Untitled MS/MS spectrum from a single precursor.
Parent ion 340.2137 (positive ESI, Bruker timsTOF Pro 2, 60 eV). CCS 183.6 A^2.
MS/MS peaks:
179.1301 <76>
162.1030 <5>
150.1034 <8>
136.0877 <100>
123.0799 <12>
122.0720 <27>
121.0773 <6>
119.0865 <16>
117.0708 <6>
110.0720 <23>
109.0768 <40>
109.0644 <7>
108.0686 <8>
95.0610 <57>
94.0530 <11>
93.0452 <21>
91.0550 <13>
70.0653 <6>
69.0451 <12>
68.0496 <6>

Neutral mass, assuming [M+H]+: 340.2137 - 1.0073 = 339.2064 Da.
Tolerance 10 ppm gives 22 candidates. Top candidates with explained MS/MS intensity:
C19H25N5O +1.5 ppm, 97%
C16H26FN5O2 -1.9 ppm, 99%
C17H30N3O2P -3.4 ppm, 81%
C16H29N5OS -8.4 ppm, 97%
Candidate C19H25N5O preferred (+1.5 ppm, RDBE 10); candidates such as C16H26FN5O2 achieve the same coverage only with more heteroatom kinds.
My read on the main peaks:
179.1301 C9H15N4+, loss of C10H11NO
136.0877 C7H10N3+, loss of C12H16N2O
122.0720 C6H8N3+, loss of C13H18N2O
110.0720 C5H8N3+, loss of C14H18N2O
109.0768 C6H9N2+, loss of C13H17N3O
95.0610 C5H7N2+, loss of C14H19N3O
93.0452 C5H5N2+, loss of C14H21N3O
Fragment-to-structure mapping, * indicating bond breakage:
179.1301 *N1CCN(c2ccnc(C)n2)CC1
110.0720 *N(*)c1ccnc(C)n1
95.0610 *c1ccnc(C)n1
93.0452 *c1ccnc(C)n1
Compound: Cc1ccc(CCNC(=O)N2CCN(c3ccnc(C)n3)CC2)cc1; Formula: C19H25N5O
